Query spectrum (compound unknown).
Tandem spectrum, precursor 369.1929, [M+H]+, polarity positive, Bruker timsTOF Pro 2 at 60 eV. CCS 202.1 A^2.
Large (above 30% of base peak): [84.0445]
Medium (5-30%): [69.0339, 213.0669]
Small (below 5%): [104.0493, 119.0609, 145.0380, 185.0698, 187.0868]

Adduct [M+H]+ -> M = 369.1929 - 1.0073 = 368.1856 Da
With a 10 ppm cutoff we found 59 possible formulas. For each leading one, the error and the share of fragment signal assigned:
C13H24N10OS +0.3 ppm, 100%
C17H25FN4O4 -1.0 ppm, 99%
C20H24N4O3 +2.1 ppm, 100%
Rather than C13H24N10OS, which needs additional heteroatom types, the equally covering C20H24N4O3 is selected (+2.1 ppm, RDBE 11).
Peak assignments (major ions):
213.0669 C12H9N2O2+, loss of C8H16N2O
84.0445 C4H6NO+, loss of C16H19N3O2
69.0339 C4H5O+, loss of C16H20N4O2
Conclusion: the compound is CC(C)(C)N1CC(NC(=O)c2cccc(-c3noc(C4CC4)n3)c2)CC1=O, formula C20H24N4O3.
